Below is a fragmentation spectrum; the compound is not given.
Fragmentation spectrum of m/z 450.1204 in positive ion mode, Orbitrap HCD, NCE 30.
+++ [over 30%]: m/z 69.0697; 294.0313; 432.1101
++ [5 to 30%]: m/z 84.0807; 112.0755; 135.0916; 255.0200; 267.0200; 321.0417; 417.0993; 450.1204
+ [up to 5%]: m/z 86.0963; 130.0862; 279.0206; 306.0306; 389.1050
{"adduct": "[M+H]+", "formula": "C19H21Cl2N7O2", "groups": "amide; aniline nitrogen; benzene ring; pyrazole; pyrimidine; aryl chloride", "name": "JAK/HDAC-IN-1", "smiles": "O=C(CCCCCn1cc(Nc2ncc(Cl)c(Nc3ccc(Cl)cc3)n2)cn1)NO"}
